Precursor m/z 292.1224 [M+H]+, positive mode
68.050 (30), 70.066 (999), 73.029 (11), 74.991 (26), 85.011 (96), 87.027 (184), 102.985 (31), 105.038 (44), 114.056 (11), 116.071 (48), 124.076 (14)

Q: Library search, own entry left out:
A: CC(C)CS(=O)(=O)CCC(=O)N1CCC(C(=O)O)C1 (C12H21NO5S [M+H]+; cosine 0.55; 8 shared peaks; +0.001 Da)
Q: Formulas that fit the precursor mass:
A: C7H16F3N5O4 (-1.1 ppm), C12H21NO5S (+3.7 ppm), C7H19F2N5O3S (-8.7 ppm); 27 CHNOPSFCl formulas within 10 ppm
Q: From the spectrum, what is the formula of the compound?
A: C12H21NO5S
Q: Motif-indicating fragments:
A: 70.066 = pyrrolinium (proline/pyrrolidine immonium)
Q: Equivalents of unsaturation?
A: 3
Q: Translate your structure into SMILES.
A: CC(C)CS(=O)(=O)CCC(=O)N1CCCC1C(=O)O
Q: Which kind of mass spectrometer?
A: Bruker timsTOF Pro 2
Q: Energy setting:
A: 60 eV
